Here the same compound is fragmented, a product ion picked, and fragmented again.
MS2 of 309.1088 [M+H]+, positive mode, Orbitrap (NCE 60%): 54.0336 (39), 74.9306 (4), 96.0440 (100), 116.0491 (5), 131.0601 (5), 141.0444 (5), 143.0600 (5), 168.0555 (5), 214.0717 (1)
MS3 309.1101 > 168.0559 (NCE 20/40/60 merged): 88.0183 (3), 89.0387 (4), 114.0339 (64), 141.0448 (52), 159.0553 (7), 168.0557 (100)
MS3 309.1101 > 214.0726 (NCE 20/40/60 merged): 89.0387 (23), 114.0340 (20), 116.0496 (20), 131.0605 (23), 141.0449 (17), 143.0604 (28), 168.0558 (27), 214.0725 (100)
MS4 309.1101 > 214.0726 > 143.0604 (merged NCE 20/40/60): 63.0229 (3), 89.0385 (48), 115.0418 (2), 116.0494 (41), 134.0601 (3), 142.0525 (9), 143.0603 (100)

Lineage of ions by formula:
C15H13N6O2+ -(C5H5NO)-> C10H8N5O+
formula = C15H12N6O2
smiles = Cc1cnc(Cn2cnc3c(nnn3-c3ccccc3)c2=O)o1
